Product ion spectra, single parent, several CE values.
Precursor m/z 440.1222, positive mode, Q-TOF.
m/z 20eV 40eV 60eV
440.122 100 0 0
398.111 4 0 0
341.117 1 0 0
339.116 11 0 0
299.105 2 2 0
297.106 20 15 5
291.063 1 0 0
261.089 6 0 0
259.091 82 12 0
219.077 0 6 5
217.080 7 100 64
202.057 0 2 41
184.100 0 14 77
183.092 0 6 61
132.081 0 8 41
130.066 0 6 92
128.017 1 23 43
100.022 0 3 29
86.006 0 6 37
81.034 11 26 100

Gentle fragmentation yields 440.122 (C21H22N5O2S2+) as the main ion, while stronger fragmentation makes 81.034 (C5H5O+) the main ion.
1. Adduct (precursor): [M+H]+
2. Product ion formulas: 259.091 C14H15N2OS+, 217.080 C12H13N2S+, 202.057 C11H10N2S+, 132.081 C9H10N+, 130.066 C9H8N+, 100.022 C4H6NS+, 86.006 C3H4NS+, 81.034 C5H5O+
3. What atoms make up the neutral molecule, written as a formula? C21H21N5O2S2
4. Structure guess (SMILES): CCc1ccccc1N(C(C)=O)c1nc(CSc2nncn2Cc2ccco2)cs1
